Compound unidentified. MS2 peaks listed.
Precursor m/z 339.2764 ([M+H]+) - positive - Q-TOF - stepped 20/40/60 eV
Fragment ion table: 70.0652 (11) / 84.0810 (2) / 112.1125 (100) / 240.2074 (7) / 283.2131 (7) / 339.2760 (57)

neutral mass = 338.2682
precursor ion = C18H35N4O2+
fragments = 240.2074 C13H26N3O+; 112.1125 C7H14N+; 70.0652 C4H8N+
diagnostic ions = 70.0652 = pyrrolinium (proline/pyrrolidine immonium)
formula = C18H34N4O2
rdbe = 4
groups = amide; tertiary amine; urea; piperidine; pyrrolidine
smiles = O=C(NC1CCN(C(=O)NC(C)(C)C)CC1)C1CCCN1CCC
name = N-tert-butyl-4-(1-propylpyrrolidine-2-amido)piperidine-1-carboxamide
